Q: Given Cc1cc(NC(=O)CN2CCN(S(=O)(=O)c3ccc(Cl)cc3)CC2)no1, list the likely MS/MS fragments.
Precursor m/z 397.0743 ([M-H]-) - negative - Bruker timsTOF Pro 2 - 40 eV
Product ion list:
| 82.030 | 40 |,
| 96.034 | 3 |,
| 97.041 | 64 |,
| 111.000 | 25 |,
| 174.963 | 100 |,
| 180.078 | 5 |,
| 189.973 | 34 |,
| 273.047 | 20 |,
| 299.022 | 8 |,
| 299.029 | 3 |,
| 299.034 | 3 |
